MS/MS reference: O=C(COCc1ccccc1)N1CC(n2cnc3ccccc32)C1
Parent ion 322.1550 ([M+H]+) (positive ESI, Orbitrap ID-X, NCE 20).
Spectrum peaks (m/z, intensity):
+++ (>30%): 322.1549 [C19H20N3O2+]
++ (5-30%): 91.0538 [C7H7+]
